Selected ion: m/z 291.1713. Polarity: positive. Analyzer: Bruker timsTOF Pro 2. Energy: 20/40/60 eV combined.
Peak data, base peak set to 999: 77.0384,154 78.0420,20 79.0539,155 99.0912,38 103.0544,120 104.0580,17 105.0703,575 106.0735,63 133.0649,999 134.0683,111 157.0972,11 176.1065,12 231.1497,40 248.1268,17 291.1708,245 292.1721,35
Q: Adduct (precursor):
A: [M+H]+
Q: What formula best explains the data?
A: C16H22N2O3
Q: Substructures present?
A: carboxylic acid; amide; tertiary amine; benzene ring; piperazine
Q: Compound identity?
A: 3-[4-(3,5-dimethylbenzoyl)piperazin-1-yl]propanoic acid
Q: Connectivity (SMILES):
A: Cc1cc(C)cc(C(=O)N2CCN(CCC(=O)O)CC2)c1
